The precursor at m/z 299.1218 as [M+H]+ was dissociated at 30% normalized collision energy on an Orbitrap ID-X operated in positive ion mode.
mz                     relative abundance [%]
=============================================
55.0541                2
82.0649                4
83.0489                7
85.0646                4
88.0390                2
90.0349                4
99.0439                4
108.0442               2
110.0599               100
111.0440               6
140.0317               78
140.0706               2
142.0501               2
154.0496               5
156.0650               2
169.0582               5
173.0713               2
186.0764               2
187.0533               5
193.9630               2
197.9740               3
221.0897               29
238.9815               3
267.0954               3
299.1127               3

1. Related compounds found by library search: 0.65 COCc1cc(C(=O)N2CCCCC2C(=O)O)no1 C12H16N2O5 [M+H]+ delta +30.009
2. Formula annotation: C11H17F3N2O4
3. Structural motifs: carboxylic acid, methoxy, urea, piperidine, trifluoromethyl
4. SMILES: COC1(C(=O)O)CCN(C(=O)N(C)CC(F)(F)F)CC1
